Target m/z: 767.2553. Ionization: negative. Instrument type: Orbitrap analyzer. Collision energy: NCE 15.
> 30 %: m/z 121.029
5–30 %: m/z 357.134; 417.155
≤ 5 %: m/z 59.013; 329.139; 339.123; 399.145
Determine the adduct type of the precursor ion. [M+HCOO]-. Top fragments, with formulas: 121.029 C7H5O2-, 59.013 C2H3O2-. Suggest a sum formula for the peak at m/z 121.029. C7H5O2-. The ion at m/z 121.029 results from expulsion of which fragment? C32H38O14. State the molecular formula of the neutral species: C38H42O14. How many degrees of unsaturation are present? 18. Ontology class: Organic acids and derivatives > Carboxylic acids and derivatives. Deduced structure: C=C1C(OC(=O)c2ccccc2)C(O)C(=O)C(C)(C)C2OC2C(C)C(=O)C2(OC(C)=O)C(C1OC(=O)c1ccccc1)C(OC(C)=O)C(C)(O)C2O. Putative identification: Kansuinine B. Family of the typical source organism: Euphorbiaceae.
